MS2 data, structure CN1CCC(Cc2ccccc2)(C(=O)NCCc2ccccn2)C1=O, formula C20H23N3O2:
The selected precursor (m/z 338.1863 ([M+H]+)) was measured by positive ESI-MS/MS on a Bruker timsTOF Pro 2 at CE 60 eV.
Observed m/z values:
Peak m/z,RelativeIntensity
159.081,117
144.058,24
141.070,37
131.086,566
129.070,203
128.063,58
116.063,147
115.055,75
106.066,999
103.054,26
91.055,588
78.035,178
Collision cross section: 177.7
